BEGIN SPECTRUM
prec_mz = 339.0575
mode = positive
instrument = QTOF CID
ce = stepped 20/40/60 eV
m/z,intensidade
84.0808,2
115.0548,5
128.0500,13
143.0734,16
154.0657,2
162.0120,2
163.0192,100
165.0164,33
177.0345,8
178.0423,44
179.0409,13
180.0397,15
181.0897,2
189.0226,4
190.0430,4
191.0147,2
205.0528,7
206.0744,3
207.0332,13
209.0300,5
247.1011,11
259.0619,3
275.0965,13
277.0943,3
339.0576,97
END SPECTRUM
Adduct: [M+H]+
Formula: C15H15ClN2O3S
Smiles: CC1(C)C(NC(=O)c2ccnc3cc(Cl)ccc23)CS1(=O)=O
